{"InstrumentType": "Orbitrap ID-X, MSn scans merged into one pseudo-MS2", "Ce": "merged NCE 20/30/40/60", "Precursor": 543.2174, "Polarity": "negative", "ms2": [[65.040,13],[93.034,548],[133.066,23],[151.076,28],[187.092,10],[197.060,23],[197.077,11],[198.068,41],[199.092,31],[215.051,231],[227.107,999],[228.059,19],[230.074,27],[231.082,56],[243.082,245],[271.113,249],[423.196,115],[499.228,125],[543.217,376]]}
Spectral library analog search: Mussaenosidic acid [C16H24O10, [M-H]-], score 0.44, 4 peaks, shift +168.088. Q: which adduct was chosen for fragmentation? [M-H]-. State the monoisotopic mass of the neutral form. 544.2261. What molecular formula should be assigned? C33H33FO6. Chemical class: Benzenoids > Benzene and substituted derivatives > Diphenylethers. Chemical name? Etalocib. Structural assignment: CCCc1c(OCCCOc2cc(O)c(-c3ccc(F)cc3)cc2CC)cccc1Oc1ccccc1C(=O)O.
